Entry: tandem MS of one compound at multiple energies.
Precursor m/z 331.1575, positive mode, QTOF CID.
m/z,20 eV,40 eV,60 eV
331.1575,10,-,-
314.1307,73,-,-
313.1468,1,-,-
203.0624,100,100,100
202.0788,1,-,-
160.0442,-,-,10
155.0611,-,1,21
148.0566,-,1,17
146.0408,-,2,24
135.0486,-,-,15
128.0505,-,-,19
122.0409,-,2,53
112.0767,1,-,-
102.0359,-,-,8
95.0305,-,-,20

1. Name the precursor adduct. [M+H]+
2. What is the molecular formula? C17H19FN4O2
3. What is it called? rac-N-[(1R,3S)-3-carbamoylcyclopentyl]-1-(2-fluorophenyl)-4-methyl-1H-pyrazole-3-carboxamide
4. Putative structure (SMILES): Cc1cn(-c2ccccc2F)nc1C(=O)NC1CCC(C(N)=O)C1
